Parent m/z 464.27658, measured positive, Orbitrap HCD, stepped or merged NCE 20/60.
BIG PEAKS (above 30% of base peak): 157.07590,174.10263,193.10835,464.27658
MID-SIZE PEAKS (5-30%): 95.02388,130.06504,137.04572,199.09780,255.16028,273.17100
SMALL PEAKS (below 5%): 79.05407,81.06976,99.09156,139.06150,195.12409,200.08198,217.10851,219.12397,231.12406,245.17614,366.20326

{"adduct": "[M+H]+", "neutral_mass": "463.2696", "candidate_formulas": "C25H33N7O2 (-0.6 ppm), C22H39F6NS (-3.1 ppm), C25H35F6N (+4.2 ppm), C23H32F3N7 (+4.7 ppm); 51 CHNOPSFCl formulas within 5 ppm", "formula": "C25H33N7O2", "fragments": "273.17100 C15H21N4O+; 255.16028 C15H19N4+; 193.10835 C9H13N4O+; 174.10263 C10H12N3+; 157.07590 C10H9N2+", "class": "Imidazoles", "smiles": "CCCCNc1ncc(C(=O)NCc2ccc(-n3ccnc3)cc2)c(NC2CCC(O)CC2)n1"}
